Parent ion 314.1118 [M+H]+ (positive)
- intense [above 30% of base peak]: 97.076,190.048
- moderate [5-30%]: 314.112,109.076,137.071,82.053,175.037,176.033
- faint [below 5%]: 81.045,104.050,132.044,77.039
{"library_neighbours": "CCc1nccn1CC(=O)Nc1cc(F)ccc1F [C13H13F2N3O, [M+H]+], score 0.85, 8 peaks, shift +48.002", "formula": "C14H14F3N3O2", "fragments": "190.048 C8H7F3NO+; 176.033 C7H5F3NO+; 137.071 C7H9N2O+; 109.076 C6H9N2+; 104.050 C7H6N+; 97.076 C5H9N2+; 82.053 C4H6N2+; 81.045 C4H5N2+", "diagnostic_ions": "77.039 = phenyl", "groups": "amide; benzene ring; imidazole; trifluoromethyl", "smiles": "CCc1nccn1CC(=O)Nc1ccc(OC(F)(F)F)cc1", "instrument": "Bruker timsTOF Pro 2", "collision_energy": "40 eV", "ccs": "174.1"}
